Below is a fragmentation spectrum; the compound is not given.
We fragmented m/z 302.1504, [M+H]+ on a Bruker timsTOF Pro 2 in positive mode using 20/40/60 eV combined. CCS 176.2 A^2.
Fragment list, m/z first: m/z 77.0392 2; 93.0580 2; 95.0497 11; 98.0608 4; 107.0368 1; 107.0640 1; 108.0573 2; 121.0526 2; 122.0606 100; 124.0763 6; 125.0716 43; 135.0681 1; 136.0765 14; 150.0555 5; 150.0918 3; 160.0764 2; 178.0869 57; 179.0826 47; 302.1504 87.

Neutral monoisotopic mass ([M+H]+): 302.1504 - 1.0073 = 301.1431 Da
Note: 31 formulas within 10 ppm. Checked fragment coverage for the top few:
C16H19N3O3 +1.6 ppm, 100%
C10H20N7O2P +5.0 ppm, 100%
C9H16FN9O2 +6.7 ppm, 100%
Tied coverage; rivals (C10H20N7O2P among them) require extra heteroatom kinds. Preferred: C16H19N3O3, +1.6 ppm, RDBE 9.
Proposed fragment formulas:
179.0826 C9H11N2O2+, loss of C7H9NO
178.0869 C10H12NO2+, loss of C6H8N2O
136.0765 C8H10NO+, loss of C8H10N2O2
125.0716 C6H9N2O+, loss of C10H11NO2
122.0606 C7H8NO+, loss of C9H12N2O2
Fragment-to-structure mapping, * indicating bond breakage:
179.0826 *C(=O)CCn1cnc(C)c(C)c1=O
178.0869 *CCC(=O)Nc1ccc(OC)cc1
136.0765 *CC(=O)Nc1ccc(*)cc1
125.0716 *n1cnc(C)c(C)c1=O
Here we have 3-(4,5-dimethyl-6-oxo-1,6-dihydropyrimidin-1-yl)-N-(4-methoxyphenyl)propanamide, C16H19N3O3, whose SMILES is COc1ccc(NC(=O)CCn2cnc(C)c(C)c2=O)cc1.
